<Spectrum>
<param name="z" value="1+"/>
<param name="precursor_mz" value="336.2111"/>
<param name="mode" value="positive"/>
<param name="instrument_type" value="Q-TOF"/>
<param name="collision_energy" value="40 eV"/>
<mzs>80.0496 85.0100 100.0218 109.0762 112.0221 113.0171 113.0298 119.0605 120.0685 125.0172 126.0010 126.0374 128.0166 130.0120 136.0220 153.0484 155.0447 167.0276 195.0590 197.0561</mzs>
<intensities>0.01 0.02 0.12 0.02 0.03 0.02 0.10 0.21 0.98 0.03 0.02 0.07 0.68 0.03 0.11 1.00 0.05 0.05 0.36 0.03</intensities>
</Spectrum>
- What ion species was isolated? [M+H]+
- Formula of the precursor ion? C18H30N3OS+
- Interpreted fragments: 195.0590 C9H11N2OS+, 153.0484 C7H9N2S+, 100.0218 C4H6NS+
- So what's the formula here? C18H29N3OS
- Total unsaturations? 6
- Which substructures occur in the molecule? amide; secondary amine; thiazole
- Output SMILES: CC(=O)N(c1nc(CNC(C)CC2CCCCC2)cs1)C1CC1
